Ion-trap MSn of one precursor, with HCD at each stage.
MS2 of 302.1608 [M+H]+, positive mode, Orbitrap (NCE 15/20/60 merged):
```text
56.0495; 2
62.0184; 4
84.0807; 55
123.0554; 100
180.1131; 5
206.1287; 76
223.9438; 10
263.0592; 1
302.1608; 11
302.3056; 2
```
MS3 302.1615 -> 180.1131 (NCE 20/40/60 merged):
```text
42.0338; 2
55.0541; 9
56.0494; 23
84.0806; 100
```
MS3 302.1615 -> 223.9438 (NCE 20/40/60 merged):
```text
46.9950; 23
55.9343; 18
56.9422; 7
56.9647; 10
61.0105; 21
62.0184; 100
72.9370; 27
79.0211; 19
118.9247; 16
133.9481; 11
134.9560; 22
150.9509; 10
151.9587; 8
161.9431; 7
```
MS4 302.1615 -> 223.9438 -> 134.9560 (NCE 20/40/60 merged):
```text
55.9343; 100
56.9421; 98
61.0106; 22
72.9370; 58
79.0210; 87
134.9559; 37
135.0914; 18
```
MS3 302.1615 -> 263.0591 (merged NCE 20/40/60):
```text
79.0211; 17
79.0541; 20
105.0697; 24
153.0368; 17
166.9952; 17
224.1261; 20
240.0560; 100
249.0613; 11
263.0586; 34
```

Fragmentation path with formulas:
C15H20N5O2+ -(C6H6N2O)-> C9H14N3O+
Q: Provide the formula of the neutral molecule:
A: C15H19N5O2
Q: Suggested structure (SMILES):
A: Cc1n[nH]c(C)c1C(=O)N1CCCC(Oc2cnccn2)C1
